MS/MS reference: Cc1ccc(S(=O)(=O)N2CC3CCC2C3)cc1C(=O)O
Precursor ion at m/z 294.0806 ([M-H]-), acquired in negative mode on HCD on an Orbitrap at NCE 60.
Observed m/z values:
63.9620  100 "O2S-", 64.9698  48 "HO2S-", 160.0432  72 "C6H10NO2S-"
